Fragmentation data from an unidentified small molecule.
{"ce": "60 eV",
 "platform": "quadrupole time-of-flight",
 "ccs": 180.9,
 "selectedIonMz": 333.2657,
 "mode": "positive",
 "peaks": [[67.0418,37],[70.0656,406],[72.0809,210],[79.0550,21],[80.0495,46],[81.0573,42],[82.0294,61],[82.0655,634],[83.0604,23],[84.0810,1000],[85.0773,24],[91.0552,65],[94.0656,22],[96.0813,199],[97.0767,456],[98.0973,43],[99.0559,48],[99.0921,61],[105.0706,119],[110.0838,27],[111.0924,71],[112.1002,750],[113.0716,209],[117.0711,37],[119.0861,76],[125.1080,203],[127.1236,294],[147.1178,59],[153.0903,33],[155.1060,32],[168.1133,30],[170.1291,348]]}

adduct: [M+H]+
formula: C19H32N4O
smiles: CC(C)c1ccc(CCNC(=O)NCC2CN(C)CCN2C)cc1
